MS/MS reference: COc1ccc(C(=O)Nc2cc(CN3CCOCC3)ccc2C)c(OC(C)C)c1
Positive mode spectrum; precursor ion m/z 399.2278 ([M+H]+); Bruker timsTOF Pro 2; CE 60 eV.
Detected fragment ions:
30-100%:
151.0396 [C8H7O3+]
5-30%:
95.0496 [C6H7O+]; 120.0812 [C8H10N+]
0-5%:
123.0444 [C7H7O2+]
